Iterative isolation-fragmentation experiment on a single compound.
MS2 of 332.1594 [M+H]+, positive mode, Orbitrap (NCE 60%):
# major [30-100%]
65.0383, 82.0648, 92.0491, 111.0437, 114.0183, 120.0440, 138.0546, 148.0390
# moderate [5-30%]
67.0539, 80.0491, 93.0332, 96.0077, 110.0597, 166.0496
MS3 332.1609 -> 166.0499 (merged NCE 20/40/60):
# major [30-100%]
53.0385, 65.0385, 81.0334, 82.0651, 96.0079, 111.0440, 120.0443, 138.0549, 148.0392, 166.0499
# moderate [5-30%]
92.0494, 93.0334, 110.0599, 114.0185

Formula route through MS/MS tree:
C17H22N3O4+ -(C9H14N2O)-> C8H8NO3+
- what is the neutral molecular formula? C17H21N3O4
- Top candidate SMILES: CC(C)Oc1cc(CNC(=O)c2ncoc2C2CCCO2)ccn1
